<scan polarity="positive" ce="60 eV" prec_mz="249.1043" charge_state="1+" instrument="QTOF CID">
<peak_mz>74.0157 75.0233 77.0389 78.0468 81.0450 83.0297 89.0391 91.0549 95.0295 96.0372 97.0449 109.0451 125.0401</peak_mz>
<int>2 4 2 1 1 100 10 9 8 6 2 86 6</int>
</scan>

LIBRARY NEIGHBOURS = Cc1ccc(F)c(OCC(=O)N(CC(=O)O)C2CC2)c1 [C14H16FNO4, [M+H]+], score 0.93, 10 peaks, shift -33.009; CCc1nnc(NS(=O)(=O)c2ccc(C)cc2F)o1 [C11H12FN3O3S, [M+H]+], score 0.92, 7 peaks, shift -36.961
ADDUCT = [M+H]+
NEUTRAL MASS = 248.0961
CANDIDATE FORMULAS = C8H16F4N2S (0.0 ppm), C10H14F2N2O3 (-0.9 ppm), C13H13FN2O2 (+3.7 ppm), C7H15F3N2O4 (-5.5 ppm), C10H17ClF4 (+6.2 ppm); 17 CHNOPSFCl formulas within 10 ppm
FORMULA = C13H13FN2O2
PRECURSOR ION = C13H14FN2O2+
SMILES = Cc1ccc(OCc2nc(C3CC3)no2)cc1F
